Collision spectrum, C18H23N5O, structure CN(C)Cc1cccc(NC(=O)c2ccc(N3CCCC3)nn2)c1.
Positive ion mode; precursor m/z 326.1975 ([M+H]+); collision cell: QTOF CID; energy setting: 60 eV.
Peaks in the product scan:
+++ (above 30% of base peak): [120.0810 132.0449 251.1176 154.0658 130.0654 77.0384 104.0501]
CCS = 192.2
